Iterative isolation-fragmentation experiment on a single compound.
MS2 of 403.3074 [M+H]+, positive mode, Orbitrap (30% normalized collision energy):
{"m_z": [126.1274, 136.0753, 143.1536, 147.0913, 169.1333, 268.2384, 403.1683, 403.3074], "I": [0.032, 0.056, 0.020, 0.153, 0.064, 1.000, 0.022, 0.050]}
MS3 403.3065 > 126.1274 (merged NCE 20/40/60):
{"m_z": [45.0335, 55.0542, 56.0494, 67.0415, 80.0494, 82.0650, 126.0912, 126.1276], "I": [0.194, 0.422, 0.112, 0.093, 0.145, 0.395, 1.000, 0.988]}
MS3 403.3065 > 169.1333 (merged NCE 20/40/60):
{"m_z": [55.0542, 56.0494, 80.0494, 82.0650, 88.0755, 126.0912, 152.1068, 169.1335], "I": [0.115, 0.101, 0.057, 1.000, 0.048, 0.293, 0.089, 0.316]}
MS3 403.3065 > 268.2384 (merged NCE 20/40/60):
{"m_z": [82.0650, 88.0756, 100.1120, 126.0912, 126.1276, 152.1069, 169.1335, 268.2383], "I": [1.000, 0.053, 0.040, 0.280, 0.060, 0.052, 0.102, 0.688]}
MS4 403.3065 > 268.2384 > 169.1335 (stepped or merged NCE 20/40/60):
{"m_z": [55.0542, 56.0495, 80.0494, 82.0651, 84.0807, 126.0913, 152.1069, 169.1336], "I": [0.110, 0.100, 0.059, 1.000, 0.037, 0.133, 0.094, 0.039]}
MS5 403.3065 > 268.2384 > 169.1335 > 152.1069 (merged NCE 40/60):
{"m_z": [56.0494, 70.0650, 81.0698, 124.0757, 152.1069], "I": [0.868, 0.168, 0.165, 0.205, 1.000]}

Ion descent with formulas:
C23H39N4O2+ -(C15H23N3O2)-> C8H16N+
C23H39N4O2+ -(C14H22N2O)-> C9H17N2O+
C23H39N4O2+ -(C8H9NO)-> C15H30N3O+ -(C6H13N)-> C9H17N2O+ -(H3N)-> C9H14NO+
formula: C23H38N4O2
smiles: C1CCCCCN1CCNC(=O)CC1CCN(C(=O)c2[nH]c(C)c(C)c2C)CC1
